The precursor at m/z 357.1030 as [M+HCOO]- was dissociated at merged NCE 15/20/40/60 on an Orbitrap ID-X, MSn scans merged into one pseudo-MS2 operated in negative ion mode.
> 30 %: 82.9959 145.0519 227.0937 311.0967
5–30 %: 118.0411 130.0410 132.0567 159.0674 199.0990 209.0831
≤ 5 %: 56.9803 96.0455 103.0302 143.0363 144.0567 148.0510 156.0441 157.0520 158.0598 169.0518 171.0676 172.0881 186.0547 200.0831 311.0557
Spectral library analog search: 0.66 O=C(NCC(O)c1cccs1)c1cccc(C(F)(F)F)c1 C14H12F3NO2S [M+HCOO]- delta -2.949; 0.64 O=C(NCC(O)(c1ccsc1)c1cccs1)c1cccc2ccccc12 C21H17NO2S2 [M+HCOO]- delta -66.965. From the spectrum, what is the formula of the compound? C16H16N4OS. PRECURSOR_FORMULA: C17H17N4O3S-. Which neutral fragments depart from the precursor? CH2O2 (formic acid from the adduct) to 311.0967. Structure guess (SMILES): OC(CNc1ncnc2ncccc12)(c1cccs1)C1CC1.
